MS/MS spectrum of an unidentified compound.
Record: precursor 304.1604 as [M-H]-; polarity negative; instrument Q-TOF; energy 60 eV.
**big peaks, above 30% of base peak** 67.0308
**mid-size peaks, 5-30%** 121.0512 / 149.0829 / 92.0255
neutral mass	305.1674
formula	C15H23N5S
rdbe	7
groups	aniline nitrogen; pyrazole
smiles	CCn1nccc1CNc1nnc(CC2CCCCC2)s1
